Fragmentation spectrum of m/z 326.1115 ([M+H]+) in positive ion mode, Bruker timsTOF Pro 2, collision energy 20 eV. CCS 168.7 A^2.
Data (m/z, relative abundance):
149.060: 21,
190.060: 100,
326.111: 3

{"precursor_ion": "C15H15F3N3O2+", "formula": "C15H14F3N3O2", "smiles": "CN(Cc1ccc2c(c1)OCCO2)c1nccc(C(F)(F)F)n1"}
